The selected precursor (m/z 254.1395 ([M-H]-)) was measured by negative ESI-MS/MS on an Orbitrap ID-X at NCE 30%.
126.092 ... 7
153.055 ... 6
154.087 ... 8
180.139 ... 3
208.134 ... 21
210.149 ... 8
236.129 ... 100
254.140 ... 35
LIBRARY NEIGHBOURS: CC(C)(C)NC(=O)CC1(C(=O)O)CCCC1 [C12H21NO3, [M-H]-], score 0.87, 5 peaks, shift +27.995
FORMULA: C13H21NO4
SMILES: O=C(O)C1CCCC(C(=O)NCC2(CO)CC2)C1
